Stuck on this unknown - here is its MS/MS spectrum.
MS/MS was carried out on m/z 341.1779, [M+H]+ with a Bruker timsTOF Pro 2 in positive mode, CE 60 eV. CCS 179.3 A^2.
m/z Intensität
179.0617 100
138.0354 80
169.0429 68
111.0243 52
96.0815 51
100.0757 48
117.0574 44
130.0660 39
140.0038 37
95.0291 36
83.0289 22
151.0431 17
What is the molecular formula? C19H21FN4O
Structure, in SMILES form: c1cncc(C2C(CN(C)c3nc4cc(F)ccc4o3)CCN2C)c1
